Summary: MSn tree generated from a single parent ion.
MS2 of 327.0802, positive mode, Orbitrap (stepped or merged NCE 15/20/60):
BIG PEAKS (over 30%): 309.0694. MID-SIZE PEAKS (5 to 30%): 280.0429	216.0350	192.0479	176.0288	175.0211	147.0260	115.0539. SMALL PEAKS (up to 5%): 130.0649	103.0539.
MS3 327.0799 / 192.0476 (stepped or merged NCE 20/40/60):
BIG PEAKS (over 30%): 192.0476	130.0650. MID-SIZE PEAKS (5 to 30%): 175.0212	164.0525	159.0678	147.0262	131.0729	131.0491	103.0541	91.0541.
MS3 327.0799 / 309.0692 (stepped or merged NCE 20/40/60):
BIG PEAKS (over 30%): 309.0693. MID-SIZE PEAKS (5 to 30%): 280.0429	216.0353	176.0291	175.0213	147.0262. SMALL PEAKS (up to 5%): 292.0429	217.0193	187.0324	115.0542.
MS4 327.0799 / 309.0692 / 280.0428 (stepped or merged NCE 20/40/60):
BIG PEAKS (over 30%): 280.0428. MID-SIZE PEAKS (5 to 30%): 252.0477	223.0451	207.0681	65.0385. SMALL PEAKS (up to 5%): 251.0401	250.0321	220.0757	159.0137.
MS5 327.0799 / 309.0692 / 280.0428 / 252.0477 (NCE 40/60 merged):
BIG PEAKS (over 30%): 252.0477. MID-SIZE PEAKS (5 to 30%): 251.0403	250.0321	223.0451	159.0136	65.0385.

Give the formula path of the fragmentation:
C17H15N2O3S+, minus C7H5NO2 gives C10H10NOS+
C17H15N2O3S+, minus H2O gives C17H13N2O2S+, minus CH3N gives C16H10NO2S+, minus CO gives C15H10NOS+
1. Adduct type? [M+H]+
2. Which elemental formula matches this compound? C17H14N2O3S
3. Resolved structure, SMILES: OC(CNc1nc2ccccc2o1)c1ccc(-c2ccco2)s1
